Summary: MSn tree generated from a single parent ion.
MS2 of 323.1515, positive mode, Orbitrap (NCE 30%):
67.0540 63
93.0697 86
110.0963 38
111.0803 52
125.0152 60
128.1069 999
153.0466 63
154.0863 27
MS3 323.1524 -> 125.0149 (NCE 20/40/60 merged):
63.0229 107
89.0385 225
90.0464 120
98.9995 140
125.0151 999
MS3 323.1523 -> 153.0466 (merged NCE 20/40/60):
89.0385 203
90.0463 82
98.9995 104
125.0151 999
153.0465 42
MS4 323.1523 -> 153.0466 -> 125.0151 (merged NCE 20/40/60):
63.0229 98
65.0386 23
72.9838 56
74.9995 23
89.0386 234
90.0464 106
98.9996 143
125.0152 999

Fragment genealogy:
C17H24ClN2O2+ -(C10H18N2O2)-> C7H6Cl+
C17H24ClN2O2+ -(C8H14N2O2)-> C9H10Cl+ -(C2H4)-> C7H6Cl+
- Adduct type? [M+H]+
- what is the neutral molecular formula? C17H23ClN2O2
- Assigned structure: CCC(NC(=O)N1C2CCC1C(CO)C2)c1ccc(Cl)cc1
